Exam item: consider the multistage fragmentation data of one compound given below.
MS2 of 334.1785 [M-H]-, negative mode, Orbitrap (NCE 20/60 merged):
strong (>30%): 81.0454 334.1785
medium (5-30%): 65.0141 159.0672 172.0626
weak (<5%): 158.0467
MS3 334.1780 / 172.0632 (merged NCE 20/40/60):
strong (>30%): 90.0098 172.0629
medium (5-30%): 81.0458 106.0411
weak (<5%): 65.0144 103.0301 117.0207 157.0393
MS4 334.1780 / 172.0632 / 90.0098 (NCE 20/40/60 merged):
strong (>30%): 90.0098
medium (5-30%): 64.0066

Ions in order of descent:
C18H20N7-, minus C10H14N2 gives C8H6N5-, minus C4H6N2 gives C4N3-
Which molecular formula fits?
C18H21N7
Assigned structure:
Cc1nccn1-c1cc(NCc2ccnc(N3CCCC3)c2)ncn1
Name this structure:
6-(2-methyl-1H-imidazol-1-yl)-N-{[2-(pyrrolidin-1-yl)pyridin-4-yl]methyl}pyrimidin-4-amine
